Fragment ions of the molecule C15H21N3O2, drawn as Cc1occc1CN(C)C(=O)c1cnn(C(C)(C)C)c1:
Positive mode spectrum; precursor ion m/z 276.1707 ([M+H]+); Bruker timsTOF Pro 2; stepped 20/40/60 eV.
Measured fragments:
{"mass_to_charge": [95.025, 95.050, 126.067, 151.088, 182.130, 276.171], "rel": [97, 84, 16, 100, 20, 5], "assignment": ["C4H3N2O+", "C6H7O+", "C5H8N3O+", "C8H11N2O+", "C9H16N3O+", "C15H22N3O2+"]}
Collision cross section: 169.0
